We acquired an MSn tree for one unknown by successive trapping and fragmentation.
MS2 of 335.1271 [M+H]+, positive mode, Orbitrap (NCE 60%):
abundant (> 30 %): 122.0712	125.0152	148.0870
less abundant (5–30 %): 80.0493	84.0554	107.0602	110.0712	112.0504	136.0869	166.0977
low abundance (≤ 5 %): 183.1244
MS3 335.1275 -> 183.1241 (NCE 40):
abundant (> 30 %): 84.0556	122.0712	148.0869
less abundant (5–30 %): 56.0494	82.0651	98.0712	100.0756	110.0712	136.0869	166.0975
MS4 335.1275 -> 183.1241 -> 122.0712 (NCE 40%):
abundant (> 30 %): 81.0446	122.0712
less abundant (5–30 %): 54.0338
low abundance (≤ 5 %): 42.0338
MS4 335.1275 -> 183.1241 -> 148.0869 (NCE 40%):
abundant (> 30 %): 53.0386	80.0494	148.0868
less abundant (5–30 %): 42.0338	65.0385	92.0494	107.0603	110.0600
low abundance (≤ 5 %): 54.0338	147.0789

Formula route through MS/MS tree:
C16H20ClN4O2+ -(C8H5ClO)-> C8H15N4O+ -(C2H7NO)-> C6H8N3+
C16H20ClN4O2+ -(C8H5ClO)-> C8H15N4O+ -(H5NO)-> C8H10N3+
Top-ranked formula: C16H19ClN4O2
Suggested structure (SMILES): c1(C2CCC(CNC(=O)Cc3ccccc3Cl)O2)n[nH]c(C)n1
